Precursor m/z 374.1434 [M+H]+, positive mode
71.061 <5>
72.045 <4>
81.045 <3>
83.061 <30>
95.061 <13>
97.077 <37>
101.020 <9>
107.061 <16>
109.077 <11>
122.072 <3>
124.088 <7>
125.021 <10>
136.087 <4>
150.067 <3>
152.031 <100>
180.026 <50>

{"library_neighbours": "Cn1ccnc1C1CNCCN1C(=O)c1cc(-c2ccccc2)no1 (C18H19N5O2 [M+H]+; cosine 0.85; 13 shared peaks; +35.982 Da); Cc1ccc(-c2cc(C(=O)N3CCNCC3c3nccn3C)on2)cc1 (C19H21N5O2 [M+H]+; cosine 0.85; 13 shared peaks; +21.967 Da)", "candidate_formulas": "C12H23Cl2F2N7 (+0.3 ppm), C18H17F2N5O2 (+2.9 ppm), C16H27Cl2F2NO2 (-6.9 ppm), C14H28ClNO6S (+9.5 ppm), C20H20FNO5 (+9.6 ppm); 88 CHNOPSFCl formulas within 10 ppm", "formula": "C18H17F2N5O2", "fragments": "180.026 C9H4F2NO+; 152.031 C8H4F2N+; 136.087 C7H10N3+; 122.072 C6H8N3+; 97.077 C5H9N2+; 83.061 C4H7N2+; 72.045 C3H6NO+; 71.061 C3H7N2+", "smiles": "Cn1ccnc1C1CNCCN1C(=O)c1cc(-c2cc(F)ccc2F)no1", "instrument": "Bruker timsTOF Pro 2", "collision_energy": "60 eV", "ccs": "191.2"}
